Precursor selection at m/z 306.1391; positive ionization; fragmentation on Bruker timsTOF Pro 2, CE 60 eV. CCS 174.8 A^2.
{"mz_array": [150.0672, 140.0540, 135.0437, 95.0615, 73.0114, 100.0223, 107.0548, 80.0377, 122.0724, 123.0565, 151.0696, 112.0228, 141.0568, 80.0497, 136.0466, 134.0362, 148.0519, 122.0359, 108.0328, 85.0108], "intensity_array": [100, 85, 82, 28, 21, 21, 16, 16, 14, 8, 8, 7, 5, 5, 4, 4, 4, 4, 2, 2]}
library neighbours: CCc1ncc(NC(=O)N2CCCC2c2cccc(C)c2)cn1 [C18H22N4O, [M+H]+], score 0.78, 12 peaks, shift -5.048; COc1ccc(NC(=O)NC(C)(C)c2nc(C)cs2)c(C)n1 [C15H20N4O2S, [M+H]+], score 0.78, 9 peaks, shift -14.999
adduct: [M+H]+
candidate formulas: C10H22ClF2N3O3 (+0.2 ppm), C14H19N5OS (+2.6 ppm), C12H24N3O2PS (-2.8 ppm); 28 CHNOPSFCl formulas within 10 ppm
formula: C14H19N5OS
precursor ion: C14H20N5OS+
fragments: 150.0672 C7H8N3O+; 140.0540 C7H10NS+; 135.0437 C6H5N3O+; 100.0223 C4H6NS+; 95.0615 C5H7N2+
groups: urea, thiazole, pyrimidine
smiles: CCc1ncc(NC(=O)NC(C)(C)c2ncc(C)s2)cn1
